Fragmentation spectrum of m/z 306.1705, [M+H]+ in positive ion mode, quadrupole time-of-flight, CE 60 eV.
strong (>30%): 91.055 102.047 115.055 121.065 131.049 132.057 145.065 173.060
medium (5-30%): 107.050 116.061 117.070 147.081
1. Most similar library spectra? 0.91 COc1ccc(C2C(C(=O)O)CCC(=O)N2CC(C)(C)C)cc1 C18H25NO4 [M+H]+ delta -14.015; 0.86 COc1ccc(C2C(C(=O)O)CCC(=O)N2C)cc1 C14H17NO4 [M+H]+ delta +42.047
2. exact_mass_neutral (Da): 305.1627
3. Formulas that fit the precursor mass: C17H23NO4 (+1.7 ppm), C12H23F4NO3 (+6.0 ppm), C15H20FN5O (-6.4 ppm), C8H22F3N7S (+7.5 ppm), C17H24ClN3 (-8.7 ppm); 18 CHNOPSFCl formulas within 10 ppm
4. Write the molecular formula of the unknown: C17H23NO4
5. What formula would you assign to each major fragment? 173.060 C11H9O2+; 145.065 C10H9O+; 132.057 C9H8O+; 131.049 C9H7O+; 121.065 C8H9O+; 115.055 C9H7+; 102.047 C8H6+; 91.055 C7H7+
6. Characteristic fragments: 91.055 = benzyl/tropylium
7. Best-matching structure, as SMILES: C1(=O)CCC(C(=O)O)C(c2ccc(OC)cc2)N1CCCC
